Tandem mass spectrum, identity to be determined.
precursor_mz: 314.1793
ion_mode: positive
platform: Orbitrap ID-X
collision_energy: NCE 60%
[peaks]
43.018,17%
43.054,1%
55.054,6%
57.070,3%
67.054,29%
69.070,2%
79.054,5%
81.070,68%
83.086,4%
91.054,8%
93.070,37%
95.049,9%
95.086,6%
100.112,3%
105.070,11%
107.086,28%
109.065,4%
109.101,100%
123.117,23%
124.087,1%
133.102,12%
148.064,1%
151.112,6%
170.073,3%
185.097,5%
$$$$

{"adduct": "[M+H]+", "neutral_mass": "313.1712", "fragments": "109.101 C8H13+, 107.086 C8H11+, 93.070 C7H9+, 81.070 C6H9+, 67.054 C5H7+", "formula": "C16H27NO3S", "groups": "ketone, sulfonamide", "name": "N-cyclohexyl(7,7-dimethyl-2-oxobicyclo[2.2.1]hept-1-yl)methanesulfonamide", "smiles": "C12CCC(CS(=O)(=O)NC3CCCCC3)(C(=O)C1)C2(C)C"}
